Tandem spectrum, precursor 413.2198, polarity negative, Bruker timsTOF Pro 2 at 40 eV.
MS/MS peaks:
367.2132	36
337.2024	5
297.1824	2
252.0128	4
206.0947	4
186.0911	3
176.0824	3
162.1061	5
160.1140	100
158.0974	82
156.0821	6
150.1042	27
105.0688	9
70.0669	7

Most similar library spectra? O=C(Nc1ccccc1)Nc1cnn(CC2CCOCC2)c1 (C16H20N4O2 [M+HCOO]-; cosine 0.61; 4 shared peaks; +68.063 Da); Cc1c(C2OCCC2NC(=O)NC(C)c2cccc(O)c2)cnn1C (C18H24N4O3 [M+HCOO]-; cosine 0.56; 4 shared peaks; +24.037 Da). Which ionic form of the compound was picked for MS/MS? [M+HCOO]-. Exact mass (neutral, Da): 368.2212. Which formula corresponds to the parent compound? C21H28N4O2. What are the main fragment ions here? 367.2132 C21H27N4O2-, 160.1140 C11H14N-, 158.0974 C11H12N-. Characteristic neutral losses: CH2O2 (formic acid from the adduct) to 367.2132. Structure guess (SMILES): C1C(NC(=O)N2Cc3ccccc3CC2CC)CCOC1c1ccnn1C.
